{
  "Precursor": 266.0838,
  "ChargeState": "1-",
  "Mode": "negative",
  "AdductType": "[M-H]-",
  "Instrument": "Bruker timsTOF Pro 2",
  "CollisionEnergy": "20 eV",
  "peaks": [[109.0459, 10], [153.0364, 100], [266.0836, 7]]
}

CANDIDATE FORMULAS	C13H14FNO4 (+1.5 ppm), C10H15F2NO5 (-2.8 ppm), C7H15FN5O3P (+5.3 ppm), C11H19F2NS2 (-6.1 ppm), C10H14N5O2P (+9.6 ppm); 20 CHNOPSFCl formulas within 10 ppm
FORMULA	C13H14FNO4
GROUPS	carboxylic acid; amide; benzene ring; morpholine; aryl fluoride
SMILES	Cc1cc(C(=O)N2CCOCC2C(=O)O)ccc1F
NAME	4-(4-fluoro-3-methylbenzoyl)morpholine-3-carboxylic acid
